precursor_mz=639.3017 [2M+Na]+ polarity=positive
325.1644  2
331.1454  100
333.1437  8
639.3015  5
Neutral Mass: 308.1558
Formula: C16H24N2O2S
Fragments: 331.1454 C16H24N2NaO2S+
Instrument: Bruker timsTOF Pro 2
Collision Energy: 20 eV
Ccs: 254.2
